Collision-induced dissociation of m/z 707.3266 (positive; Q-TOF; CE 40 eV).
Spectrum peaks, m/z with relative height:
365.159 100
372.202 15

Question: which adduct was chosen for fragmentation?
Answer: [2M+Na]+
Question: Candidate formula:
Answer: C18H22N4O3
